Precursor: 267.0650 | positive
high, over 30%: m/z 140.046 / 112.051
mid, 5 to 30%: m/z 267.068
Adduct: [M+H]+
Neutral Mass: 266.0571
Candidate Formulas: C14H12F2OS (+0.1 ppm), C8H12ClFN4O3 (-1.8 ppm), C11H11ClN4O2 (+2.5 ppm), C17H11FS (+4.4 ppm), C14H15FS2 (-8.3 ppm); 37 CHNOPSFCl formulas within 10 ppm
Formula: C11H11ClN4O2
Groups: amide; benzene ring; aryl chloride
Smiles: Cn1ncn(CC(=O)Nc2ccccc2Cl)c1=O
Instrument: Bruker timsTOF Pro 2
Collision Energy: 20 eV
Ccs: 155.4
